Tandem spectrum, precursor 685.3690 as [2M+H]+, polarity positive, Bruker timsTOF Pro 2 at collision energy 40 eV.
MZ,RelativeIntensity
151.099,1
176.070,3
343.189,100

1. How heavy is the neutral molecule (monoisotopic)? 342.1804
2. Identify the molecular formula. C17H22N6O2
3. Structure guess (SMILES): CC(=O)NCc1cccc(C(=O)N2CCCC2c2nc(N)n(C)n2)c1
